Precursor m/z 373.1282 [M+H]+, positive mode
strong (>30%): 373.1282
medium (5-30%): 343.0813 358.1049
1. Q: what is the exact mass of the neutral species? 372.1209
2. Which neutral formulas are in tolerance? C20H20O7 (+0.1 ppm), C14H13FN10O2 (+0.6 ppm), C16H24F4OS2 (+1.2 ppm), C19H23F3S2 (+4.3 ppm), C15H30Cl2N2S2 (-4.9 ppm); 61 CHNOPSFCl formulas within 5 ppm
3. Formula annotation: C20H20O7
4. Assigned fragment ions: 358.1049 C19H18O7+; 343.0813 C18H15O7+
5. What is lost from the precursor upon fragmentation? CH3 (a methyl radical) to 358.1049
6. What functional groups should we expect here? methoxy; benzene ring
7. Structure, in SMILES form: COc1c(OC)c(OC)c2oc(-c3ccc(OC)cc3)cc(=O)c2c1OC
8. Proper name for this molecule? Tangeretin
9. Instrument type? Orbitrap ID-X
10. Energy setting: NCE 20
